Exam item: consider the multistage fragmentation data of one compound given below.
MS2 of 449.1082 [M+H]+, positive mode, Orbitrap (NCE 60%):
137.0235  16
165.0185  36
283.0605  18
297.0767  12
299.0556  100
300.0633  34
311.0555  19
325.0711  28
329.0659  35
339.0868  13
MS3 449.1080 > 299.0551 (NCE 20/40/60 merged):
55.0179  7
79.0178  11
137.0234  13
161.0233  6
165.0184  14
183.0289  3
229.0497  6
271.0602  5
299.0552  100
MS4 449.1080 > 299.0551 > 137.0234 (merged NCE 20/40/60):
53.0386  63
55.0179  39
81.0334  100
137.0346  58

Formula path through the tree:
C21H21O11+ -(C5H10O5)-> C16H11O6+
Which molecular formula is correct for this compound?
C21H20O11
Biosynthetic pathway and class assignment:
Shikimates and Phenylpropanoids; Flavonoids
Annotation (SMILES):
C1(CO)OC(c2c(O)cc(O)c3c(=O)cc(-c4ccc(O)c(O)c4)oc23)C(O)C(O)C1O
Molecule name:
Orientin
Isolated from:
Passiflora incarnata, Vitex polygama, Trollius chinensis, Retama sphaerocarpa and 89 more
